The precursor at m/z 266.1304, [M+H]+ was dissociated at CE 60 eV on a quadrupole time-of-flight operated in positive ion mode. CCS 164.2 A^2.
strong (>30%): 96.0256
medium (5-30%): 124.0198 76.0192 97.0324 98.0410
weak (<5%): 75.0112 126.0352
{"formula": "C13H16FN3O2", "groups": "amide, lactam, pyridine, piperazine, aryl fluoride", "smiles": "c1ncc(F)cc1C(=O)N1CCNC(=O)C1CCC"}
